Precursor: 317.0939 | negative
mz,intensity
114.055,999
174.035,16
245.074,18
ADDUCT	[M-H]-
NEUTRAL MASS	318.1016
FORMULA	C16H15FN2O4
FRAGMENTS	114.055 C5H8NO2-
RDBE	10
SMILES	O=C(O)C1CCCN1C(=O)Cc1coc(-c2ccc(F)cc2)n1
INSTRUMENT	Bruker timsTOF Pro 2
COLLISION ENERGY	40 eV
CCS	248.0
